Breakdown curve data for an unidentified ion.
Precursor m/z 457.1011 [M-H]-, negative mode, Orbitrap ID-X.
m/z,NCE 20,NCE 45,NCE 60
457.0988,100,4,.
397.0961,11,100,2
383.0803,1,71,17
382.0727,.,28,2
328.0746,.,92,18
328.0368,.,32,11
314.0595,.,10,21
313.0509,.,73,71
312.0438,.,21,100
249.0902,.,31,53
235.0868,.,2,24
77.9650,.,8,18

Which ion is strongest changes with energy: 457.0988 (C21H21N4O4S2-) at the low end, 312.0438 (C15H10N3O3S-) at the high end.
Which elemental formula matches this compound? C21H22N4O4S2
Any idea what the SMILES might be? S(N)(=O)(=O)c1ccc(Nc2cc(C(=O)N3CCSCC3)nc3c(OC)cccc23)cc1
Compound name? 4-{[8-METHOXY-2-(THIOMORPHOLINE-4-CARBONYL)QUINOLIN-4-YL]AMINO}BENZENE-1-SULFONAMIDE
